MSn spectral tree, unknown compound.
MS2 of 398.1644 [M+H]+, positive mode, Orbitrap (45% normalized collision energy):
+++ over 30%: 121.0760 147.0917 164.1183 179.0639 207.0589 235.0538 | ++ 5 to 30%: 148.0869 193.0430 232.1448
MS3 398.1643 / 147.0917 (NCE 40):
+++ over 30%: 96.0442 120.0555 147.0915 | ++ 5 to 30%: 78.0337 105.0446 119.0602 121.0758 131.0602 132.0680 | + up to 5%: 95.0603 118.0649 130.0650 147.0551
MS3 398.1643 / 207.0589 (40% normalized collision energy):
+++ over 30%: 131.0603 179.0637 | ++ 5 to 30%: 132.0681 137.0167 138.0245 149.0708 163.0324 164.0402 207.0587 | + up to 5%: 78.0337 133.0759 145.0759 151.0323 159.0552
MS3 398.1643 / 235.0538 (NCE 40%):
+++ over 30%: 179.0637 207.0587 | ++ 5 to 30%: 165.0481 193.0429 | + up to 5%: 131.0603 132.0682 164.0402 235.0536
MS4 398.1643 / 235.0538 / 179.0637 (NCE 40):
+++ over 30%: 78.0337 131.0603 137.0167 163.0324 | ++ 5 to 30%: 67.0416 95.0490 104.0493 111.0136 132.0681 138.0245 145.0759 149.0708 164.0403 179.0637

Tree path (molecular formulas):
C20H24N5O2S+, minus C11H13N3O2S gives C9H11N2+
C20H24N5O2S+, minus C10H13N3O gives C10H11N2OS+
C20H24N5O2S+, minus C9H13N3 gives C11H11N2O2S+, minus C2O2 gives C9H11N2S+
Question: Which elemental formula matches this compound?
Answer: C20H23N5O2S
Question: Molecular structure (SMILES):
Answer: O=C(CCCN1C(=O)CSc2ncccc21)N1CCN(c2ccccn2)CC1
Question: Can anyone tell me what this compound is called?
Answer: 1-{4-OXO-4-[4-(PYRIDIN-2-YL)PIPERAZIN-1-YL]BUTYL}-1H,2H,3H-PYRIDO[2,3-B][1,4]THIAZIN-2-ONE
